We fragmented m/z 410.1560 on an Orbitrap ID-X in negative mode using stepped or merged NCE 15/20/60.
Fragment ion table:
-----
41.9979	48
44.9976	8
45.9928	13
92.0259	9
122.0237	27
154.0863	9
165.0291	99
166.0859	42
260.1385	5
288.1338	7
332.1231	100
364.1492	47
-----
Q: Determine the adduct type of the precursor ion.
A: [M+HCOO]-
Q: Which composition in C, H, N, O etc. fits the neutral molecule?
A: C17H23N3O6
Q: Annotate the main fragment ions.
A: 332.1231 C16H18N3O5-, 165.0291 C7H5N2O3-, 41.9979 CNO-
Q: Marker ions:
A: 41.9979 = cyanate
Q: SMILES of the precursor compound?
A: COC(=O)C(CC(C)C)NC(=O)CCNC(=O)c1ccc([N+](=O)[O-])cc1
